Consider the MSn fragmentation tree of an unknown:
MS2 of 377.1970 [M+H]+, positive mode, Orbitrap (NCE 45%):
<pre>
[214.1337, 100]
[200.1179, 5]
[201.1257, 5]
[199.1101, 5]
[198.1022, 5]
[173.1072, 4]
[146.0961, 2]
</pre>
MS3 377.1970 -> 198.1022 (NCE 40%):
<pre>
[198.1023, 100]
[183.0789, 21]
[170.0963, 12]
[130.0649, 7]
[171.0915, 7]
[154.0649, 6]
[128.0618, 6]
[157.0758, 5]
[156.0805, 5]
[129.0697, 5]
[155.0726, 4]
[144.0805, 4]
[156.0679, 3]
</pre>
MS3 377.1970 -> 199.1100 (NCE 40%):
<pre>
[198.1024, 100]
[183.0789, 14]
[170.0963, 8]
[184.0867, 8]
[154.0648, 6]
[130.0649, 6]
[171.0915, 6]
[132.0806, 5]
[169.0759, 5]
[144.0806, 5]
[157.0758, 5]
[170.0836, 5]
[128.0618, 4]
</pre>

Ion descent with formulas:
C22H25N4O2+ -(C10H13NO2)-> C12H12N3+
C22H25N4O2+ -(C10H12NO2)-> C12H13N3+
1. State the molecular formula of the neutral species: C22H24N4O2
2. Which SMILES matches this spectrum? c1(-c2ccc(C)cc2)cn(CC(=O)Nc2cccc(C(C)=O)c2)nc1N(C)C
